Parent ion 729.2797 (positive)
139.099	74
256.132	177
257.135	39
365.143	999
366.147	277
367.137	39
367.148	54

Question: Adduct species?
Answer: [2M+H]+
Question: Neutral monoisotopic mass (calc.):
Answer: 364.1358
Question: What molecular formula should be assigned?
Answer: C20H20N4OS
Question: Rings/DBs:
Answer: 13
Question: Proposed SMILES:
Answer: O=C(NCc1nnc2n1CCC2)C(Sc1ccccc1)c1ccccc1
Question: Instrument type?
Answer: Bruker timsTOF Pro 2
Question: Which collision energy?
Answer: 40 eV
Question: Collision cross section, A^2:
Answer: 260.8
